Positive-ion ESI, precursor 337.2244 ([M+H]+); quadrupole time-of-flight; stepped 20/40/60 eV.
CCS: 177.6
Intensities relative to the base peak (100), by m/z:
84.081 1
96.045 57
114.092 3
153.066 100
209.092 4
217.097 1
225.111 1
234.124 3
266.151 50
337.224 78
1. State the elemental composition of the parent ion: C17H29N4O3+
2. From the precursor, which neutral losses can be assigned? C4H9N (pyrrolidine) to 266.151
3. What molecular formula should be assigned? C17H28N4O3
4. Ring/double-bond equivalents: 6
5. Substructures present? methoxy, tertiary amine, pyrrolidine, pyrimidine
6. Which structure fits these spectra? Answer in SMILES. COC1CC(CN2CCCC2)N(Cc2cn(C)c(=O)n(C)c2=O)C1
